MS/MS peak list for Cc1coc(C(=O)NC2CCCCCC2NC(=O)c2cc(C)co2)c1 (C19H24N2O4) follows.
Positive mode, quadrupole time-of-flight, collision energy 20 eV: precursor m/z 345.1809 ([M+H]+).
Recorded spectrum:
95.0863 3
109.0293 32
126.0559 16
138.0557 4
219.1501 62
220.1358 78
263.1400 36
327.1714 100
345.1821 87
